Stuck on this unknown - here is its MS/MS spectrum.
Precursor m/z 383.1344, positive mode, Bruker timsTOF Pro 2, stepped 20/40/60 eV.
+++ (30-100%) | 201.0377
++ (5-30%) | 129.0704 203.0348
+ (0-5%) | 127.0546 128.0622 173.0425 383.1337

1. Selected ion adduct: [M+H]+
2. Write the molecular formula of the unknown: C20H19FN4OS
3. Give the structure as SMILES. Cc1cc(C(=O)N2CCN(c3ncc(F)cn3)CC2)sc1-c1ccccc1
